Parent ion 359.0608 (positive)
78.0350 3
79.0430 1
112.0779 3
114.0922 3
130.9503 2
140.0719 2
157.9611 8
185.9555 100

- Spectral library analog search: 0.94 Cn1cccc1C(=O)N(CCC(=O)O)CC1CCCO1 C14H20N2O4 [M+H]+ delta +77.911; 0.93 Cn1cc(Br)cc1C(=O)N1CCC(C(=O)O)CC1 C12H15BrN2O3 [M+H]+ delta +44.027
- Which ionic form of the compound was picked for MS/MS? [M+H]+
- Composition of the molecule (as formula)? C14H19BrN2O4
- Substructures: carboxylic acid; amide; aryl bromide
- Give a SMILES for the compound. Cn1cc(Br)cc1C(=O)N(CCC(=O)O)CC1CCCO1
- Instrument: Bruker timsTOF Pro 2
- Energy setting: 40 eV
- CCS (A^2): 172.4
